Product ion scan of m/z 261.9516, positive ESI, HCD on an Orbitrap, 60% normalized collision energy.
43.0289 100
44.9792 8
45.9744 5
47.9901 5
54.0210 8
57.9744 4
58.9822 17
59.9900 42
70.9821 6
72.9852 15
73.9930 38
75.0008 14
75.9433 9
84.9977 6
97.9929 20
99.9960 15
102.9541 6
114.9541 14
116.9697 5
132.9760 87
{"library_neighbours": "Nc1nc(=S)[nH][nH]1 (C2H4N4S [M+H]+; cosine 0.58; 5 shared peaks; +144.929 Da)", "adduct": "[M+H]+", "formula": "C5H3N5O2S3", "fragments": "132.9760 C2H3N3S2+; 116.9697 C3H3NS2+; 114.9541 C3HNS2+; 99.9960 C2H2N3S+; 97.9929 C3H2N2S+; 84.9977 C3H3NS+", "rdbe": "7", "class": "Organosulfur compounds > Thioethers > Aryl thioethers", "smiles": "c1nc(Sc2nnc(N)s2)sc1[N+](=O)[O-]"}
